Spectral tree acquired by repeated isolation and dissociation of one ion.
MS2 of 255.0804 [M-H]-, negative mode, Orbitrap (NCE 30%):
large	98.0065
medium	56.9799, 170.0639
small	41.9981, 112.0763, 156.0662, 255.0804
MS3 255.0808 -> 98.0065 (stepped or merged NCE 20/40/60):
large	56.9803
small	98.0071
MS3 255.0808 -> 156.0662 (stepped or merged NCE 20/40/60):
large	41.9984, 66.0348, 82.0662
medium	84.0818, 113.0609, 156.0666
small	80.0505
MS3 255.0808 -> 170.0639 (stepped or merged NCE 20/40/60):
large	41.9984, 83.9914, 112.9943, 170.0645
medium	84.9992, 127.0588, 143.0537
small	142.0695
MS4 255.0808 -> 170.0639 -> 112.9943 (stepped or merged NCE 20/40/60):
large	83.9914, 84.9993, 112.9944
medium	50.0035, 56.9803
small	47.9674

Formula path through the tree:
C11H15N2O3S- -(C7H11NO3)-> C4H4NS-
C11H15N2O3S- -(C4H5NS)-> C7H10NO3-
Formula	C11H16N2O3S
Smiles	Cc1ncc(C(=O)NC(CC(C)C)C(=O)O)s1
